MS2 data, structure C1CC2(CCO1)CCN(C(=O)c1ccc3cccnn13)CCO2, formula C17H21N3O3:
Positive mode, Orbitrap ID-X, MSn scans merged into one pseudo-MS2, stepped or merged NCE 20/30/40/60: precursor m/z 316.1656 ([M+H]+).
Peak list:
145.040(100.0) "C8H5N2O+"
63.023(40.2) "C5H3+"
90.034(26.7)
117.045(22.5) "C7H5N2+"
316.165(10.9) "C17H22N3O3+"
206.092(7.0) "C10H12N3O2+"
163.050(6.5)
154.122(5.0) "C9H16NO+"
108.044(4.2) "C6H6NO+"
89.038(4.1)
64.018(3.5) "C4H2N+"
218.092(3.4) "C11H12N3O2+"
133.040(2.4)
81.070(2.3) "C6H9+"
56.049(2.0) "C3H6N+"
